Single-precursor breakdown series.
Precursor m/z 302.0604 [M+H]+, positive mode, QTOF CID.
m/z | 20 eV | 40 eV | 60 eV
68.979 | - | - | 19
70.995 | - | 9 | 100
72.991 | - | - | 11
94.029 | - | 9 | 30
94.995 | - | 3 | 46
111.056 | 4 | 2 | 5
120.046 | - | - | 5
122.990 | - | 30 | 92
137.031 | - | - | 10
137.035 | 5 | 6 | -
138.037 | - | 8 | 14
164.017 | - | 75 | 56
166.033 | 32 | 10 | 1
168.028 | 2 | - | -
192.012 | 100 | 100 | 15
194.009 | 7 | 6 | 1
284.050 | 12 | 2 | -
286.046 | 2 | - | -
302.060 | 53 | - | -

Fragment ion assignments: 284.050 C14H10N3O2S+, 192.012 C9H6NO2S+, 166.033 C8H8NOS+, 164.017 C8H6NOS+, 138.037 C7H8NS+, 137.031 C7H7NS+, 94.029 C5H4NO+
Empirical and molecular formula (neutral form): C14H11N3O3S
Which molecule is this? 2-(furan-2-yl)-N-(3-hydroxypyridin-2-yl)-5-methyl-1,3-thiazole-4-carboxamide
Annotated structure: Cc1sc(-c2ccco2)nc1C(=O)Nc1ncccc1O
